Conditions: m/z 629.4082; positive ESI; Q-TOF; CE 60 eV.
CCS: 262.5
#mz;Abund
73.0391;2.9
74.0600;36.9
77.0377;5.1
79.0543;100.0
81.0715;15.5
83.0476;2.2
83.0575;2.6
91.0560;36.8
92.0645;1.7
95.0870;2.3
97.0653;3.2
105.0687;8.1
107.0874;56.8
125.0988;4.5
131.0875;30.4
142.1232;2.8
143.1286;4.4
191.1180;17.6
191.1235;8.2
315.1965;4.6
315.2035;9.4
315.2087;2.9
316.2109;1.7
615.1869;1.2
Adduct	[2M+H]+
Neutral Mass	314.1994
Formula	C19H26N2O2
Fragments	107.0874 C8H11+; 79.0543 C6H7+; 74.0600 C3H8NO+
Smiles	O=C(NCc1ccc2c(c1)CCC2)NC1CCOC(C2CC2)C1
